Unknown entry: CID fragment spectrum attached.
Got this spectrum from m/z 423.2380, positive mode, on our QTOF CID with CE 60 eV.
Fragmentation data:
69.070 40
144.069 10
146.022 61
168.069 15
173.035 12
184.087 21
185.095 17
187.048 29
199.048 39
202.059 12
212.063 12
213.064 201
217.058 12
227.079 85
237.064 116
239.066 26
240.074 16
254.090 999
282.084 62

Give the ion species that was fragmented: [M+H]+
Computed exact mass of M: 422.2293
What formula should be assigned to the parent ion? C22H30F3N4O+
Annotated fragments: 282.084 C13H11F3N3O+; 254.090 C12H11F3N3+; 237.064 C12H8F3N2+; 146.022 C6H3F3N+; 69.070 C5H9+
m/z 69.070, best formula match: C5H9+
Lost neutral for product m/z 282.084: C9H19N
Anyone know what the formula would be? C22H29F3N4O
RDBE: 9
Anyone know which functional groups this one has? amide; pyridine; pyrazole; trifluoromethyl; long alkyl chain
2D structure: Cc1nn(-c2ccc(C(F)(F)F)cn2)c(C)c1CC(=O)N(C)C1CCCCCCC1
Substance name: N-cyclooctyl-2-{3,5-dimethyl-1-[5-(trifluoromethyl)pyridin-2-yl]-1H-pyrazol-4-yl}-N-methylacetamide
